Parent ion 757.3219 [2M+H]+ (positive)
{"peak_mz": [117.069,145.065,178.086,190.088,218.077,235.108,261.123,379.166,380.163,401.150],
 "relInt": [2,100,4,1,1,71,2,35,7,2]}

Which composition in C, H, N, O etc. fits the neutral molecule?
C22H22N2O4
Peak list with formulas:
379.166 C22H23N2O4+, 235.108 C12H15N2O3+, 145.065 C10H9O+
Inferred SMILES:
CC(NC(=O)COc1cccc(N2CCCC2=O)c1)c1cc2ccccc2o1
MS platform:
Bruker timsTOF Pro 2
Which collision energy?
20/40/60 eV combined
Collision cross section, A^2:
256.2
